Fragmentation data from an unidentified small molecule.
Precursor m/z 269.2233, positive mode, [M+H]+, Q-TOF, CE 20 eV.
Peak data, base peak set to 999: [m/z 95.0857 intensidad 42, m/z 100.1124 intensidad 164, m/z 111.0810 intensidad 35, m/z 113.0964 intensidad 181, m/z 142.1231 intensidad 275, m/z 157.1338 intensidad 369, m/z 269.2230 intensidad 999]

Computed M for [M+H]+: 269.2233 - 1.0073 = 268.2160
Mass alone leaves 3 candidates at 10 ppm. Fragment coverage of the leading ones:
C15H28N2O2 +3.5 ppm, 100%
C8H25FN8O +9.3 ppm, 15%
C10H26F2N6 -10.0 ppm, 15%
With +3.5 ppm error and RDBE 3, C15H28N2O2 fits the fragments better than the alternatives.
Going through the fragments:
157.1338 C8H17N2O+, loss of C7H12O
142.1231 C8H16NO+, loss of C7H13NO
113.0964 C7H13O+, loss of C8H16N2O
111.0810 C7H11O+, loss of C8H18N2O
100.1124 C6H14N+, loss of C9H15NO2
95.0857 C7H11+, loss of C8H18N2O2
Fragment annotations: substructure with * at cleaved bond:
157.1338 *NCC(=O)N1CCC(C)CC1
142.1231 *CNC(C)C1CCOCC1
113.0964 *C(C)C1CCOCC1
111.0810 *C(C)C1CCOCC1
Hence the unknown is C1CC(C)CCN1C(=O)CNC(C)C1CCOCC1, corresponding to C15H28N2O2.
